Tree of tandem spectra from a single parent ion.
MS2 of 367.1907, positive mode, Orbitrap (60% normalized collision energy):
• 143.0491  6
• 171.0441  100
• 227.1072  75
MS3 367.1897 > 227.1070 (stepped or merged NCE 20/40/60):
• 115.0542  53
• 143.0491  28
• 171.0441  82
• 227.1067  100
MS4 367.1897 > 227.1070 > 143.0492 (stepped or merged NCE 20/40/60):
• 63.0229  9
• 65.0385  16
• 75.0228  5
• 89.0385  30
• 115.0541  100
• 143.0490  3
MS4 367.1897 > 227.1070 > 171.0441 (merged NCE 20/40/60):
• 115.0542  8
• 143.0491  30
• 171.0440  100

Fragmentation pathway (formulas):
C23H27O4+ -(C8H12O2)-> C15H15O2+ -(C5H8O)-> C10H7O+
C23H27O4+ -(C8H12O2)-> C15H15O2+ -(C4H8)-> C11H7O2+
How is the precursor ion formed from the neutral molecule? [M+H]+
Formula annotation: C23H26O4
What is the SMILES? CC1(C)CC(=O)C(C2C3=C(CC(C)(C)CC3=O)Oc3ccccc32)C(=O)C1
